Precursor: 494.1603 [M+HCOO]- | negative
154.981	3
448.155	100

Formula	C24H24ClN5O2
Fragments	448.155 C24H23ClN5O2-
Groups	amide, benzene ring, piperidine, aryl chloride
Smiles	CC(=O)Nc1ccc(NC(=O)C2CCCN(c3ccc(-c4ccc(Cl)cc4)nn3)C2)cc1
Instrument	Orbitrap ID-X
Collision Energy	NCE 15
